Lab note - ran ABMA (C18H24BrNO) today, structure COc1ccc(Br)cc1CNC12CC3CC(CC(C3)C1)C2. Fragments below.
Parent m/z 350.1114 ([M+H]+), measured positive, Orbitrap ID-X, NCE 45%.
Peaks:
>30%	135.117
5-30%	198.975
<5%	93.070, 107.085
